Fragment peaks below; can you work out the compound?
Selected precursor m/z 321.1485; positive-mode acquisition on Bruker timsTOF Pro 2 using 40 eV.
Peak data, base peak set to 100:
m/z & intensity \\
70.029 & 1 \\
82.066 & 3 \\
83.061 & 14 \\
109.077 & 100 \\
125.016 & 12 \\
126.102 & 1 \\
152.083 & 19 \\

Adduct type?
[M+H]+
Candidate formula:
C16H21ClN4O
Give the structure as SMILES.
CC(Cc1ccccc1Cl)NC(=O)NC(C)c1cnn(C)c1
